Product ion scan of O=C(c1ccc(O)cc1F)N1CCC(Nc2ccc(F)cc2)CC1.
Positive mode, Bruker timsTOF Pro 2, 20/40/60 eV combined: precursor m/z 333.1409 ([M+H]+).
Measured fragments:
139.0199 [100] "C7H4FO2+"
222.0930 [22] "C12H13FNO2+"
84.0811 [17] "C5H10N+"
333.1414 [14] "C18H19F2N2O2+"
83.0294 [10] "C5H4F+"
111.0247 [6]
195.1296 [4] "C11H16FN2+"
CCS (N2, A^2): 175.7
